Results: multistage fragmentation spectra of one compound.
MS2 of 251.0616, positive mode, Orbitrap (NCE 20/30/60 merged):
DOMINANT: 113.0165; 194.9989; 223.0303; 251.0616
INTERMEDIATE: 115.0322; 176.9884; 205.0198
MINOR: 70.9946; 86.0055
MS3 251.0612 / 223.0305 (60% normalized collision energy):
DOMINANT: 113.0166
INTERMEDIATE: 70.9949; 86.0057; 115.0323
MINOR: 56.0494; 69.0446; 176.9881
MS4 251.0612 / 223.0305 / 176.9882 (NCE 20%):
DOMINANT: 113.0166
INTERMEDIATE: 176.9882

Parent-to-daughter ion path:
C8H16N2O3PS+, minus C2H4 gives C6H12N2O3PS+, minus C2H6O gives C4H6N2O2PS+
adduct	[M+H]+
formula	C8H15N2O3PS
smiles	CCOP(=O)(Cc1csc(N)n1)OCC
